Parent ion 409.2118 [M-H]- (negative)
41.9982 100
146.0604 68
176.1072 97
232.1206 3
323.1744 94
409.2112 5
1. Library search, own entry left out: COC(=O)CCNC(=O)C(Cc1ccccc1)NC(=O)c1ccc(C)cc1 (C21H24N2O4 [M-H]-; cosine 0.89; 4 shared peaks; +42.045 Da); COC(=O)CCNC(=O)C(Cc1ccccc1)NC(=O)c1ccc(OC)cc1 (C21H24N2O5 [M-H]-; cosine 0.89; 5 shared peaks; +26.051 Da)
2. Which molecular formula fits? C24H30N2O4
3. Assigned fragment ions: 323.1744 C20H23N2O2-, 232.1206 C13H16N2O2-, 176.1072 C11H14NO-, 146.0604 C9H8NO-, 41.9982 CNO-
4. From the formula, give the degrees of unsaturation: 11
5. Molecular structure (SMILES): c1ccccc1CC(NC(=O)c1ccc(C(C)(C)C)cc1)C(=O)NCCC(=O)OC
6. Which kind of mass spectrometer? Orbitrap ID-X, MSn scans merged into one pseudo-MS2
7. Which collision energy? NCE 15/20/40/60 merged
